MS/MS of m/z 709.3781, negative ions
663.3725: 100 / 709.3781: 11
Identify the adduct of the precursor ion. [M+HCOO]-. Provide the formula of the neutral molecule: C36H56O11. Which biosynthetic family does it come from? Terpenoids; Triterpenoids. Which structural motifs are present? carboxylic acid, ester, alcohol, methoxy, glycoside. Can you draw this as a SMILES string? COC(=O)C1(C)CCC2(C(=O)O)CCC3(C)C(=CCC4C5(C)CC(O)C(OC6OCC(O)C(O)C6O)C(C)(CO)C5CCC43C)C2C1. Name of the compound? Esculentoside B. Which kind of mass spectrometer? Orbitrap ID-X. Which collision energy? 15% (normalized).
